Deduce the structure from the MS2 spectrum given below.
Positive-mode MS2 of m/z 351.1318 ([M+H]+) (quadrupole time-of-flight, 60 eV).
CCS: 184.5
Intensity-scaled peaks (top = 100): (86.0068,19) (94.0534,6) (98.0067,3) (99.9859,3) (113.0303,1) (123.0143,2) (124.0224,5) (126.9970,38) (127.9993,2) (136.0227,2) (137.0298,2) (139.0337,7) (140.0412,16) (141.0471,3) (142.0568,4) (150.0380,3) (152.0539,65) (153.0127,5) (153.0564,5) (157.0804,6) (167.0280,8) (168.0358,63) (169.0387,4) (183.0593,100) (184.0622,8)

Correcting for [M+H]+, the parent compound comes out at 351.1318 - 1.0073 = 350.1245 Da.
Tolerance 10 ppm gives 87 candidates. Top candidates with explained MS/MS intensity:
C13H23FN4O2S2 -0.4 ppm, 99%
C12H25ClF2N2O3S +0.8 ppm, 98%
C14H27N2O2PS2 -1.8 ppm, 96%
C16H22N4OS2 +2.9 ppm, 100%
C16H22N4OS2 explains the most fragment signal, so it is taken as the formula (+2.9 ppm, 8 rings plus double bonds).
Candidate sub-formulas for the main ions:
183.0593 C8H11N2OS+, loss of C8H12N2S
168.0358 C7H8N2OS+, loss of C9H15N2S
167.0280 C7H7N2OS+, loss of C9H16N2S
152.0539 C8H10NS+, loss of C8H13N3OS
140.0412 C6H8N2S+, loss of C10H15N2OS
126.9970 C4H3N2OS+, loss of C12H20N2S
86.0068 C3H4NS+, loss of C13H19N3OS
Compound: 3-(5-tert-butyl-1,3-thiazol-2-yl)-1-[1-(1,3-thiazol-2-yl)cyclopentyl]urea. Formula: C16H22N4OS2. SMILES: CC(C)(C)c1cnc(NC(=O)NC2(c3nccs3)CCCC2)s1.
